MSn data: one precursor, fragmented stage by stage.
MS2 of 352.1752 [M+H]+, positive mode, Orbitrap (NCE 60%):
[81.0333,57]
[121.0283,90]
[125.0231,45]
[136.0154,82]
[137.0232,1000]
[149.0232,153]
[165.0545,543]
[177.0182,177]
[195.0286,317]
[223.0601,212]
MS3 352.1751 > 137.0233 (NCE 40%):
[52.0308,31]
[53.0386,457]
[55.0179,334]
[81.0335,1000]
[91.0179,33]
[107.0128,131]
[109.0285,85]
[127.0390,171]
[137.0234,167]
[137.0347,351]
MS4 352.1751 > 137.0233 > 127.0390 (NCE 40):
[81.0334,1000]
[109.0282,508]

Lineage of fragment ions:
C18H26NO6+ -(C11H21NO3)-> C7H5O3+
Provide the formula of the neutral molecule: C18H25NO6
Annotation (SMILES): CCOc1cc(C(=O)N(C)CC2CCCCO2)ccc1OCC(=O)O
